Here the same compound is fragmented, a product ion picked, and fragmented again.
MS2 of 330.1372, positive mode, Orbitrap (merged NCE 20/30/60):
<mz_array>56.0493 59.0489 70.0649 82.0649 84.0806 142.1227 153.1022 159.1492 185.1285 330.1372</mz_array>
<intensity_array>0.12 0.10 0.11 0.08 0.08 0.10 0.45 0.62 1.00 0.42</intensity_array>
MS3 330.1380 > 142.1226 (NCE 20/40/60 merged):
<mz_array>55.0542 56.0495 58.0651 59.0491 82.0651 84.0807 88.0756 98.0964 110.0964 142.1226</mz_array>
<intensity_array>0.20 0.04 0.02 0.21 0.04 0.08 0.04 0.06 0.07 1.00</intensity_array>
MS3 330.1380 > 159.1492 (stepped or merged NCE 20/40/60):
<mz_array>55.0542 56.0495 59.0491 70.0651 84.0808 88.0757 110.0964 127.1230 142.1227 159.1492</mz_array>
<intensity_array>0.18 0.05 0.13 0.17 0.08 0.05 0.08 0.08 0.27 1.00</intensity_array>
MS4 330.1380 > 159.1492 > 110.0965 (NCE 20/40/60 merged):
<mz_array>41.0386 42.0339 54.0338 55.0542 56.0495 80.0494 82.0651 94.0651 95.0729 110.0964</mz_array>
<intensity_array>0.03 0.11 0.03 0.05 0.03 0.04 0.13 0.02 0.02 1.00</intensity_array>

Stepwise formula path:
C15H22ClFN3O2+ -(C7H6ClFN2O)-> C8H16NO+
C15H22ClFN3O2+ -(C7H3ClFNO)-> C8H19N2O+ -(CH7NO)-> C7H12N+
Precursor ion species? [M+H]+
What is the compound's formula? C15H21ClFN3O2
Suggested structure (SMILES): COCCN1CCC(CNC(=O)Nc2ccc(F)c(Cl)c2)C1
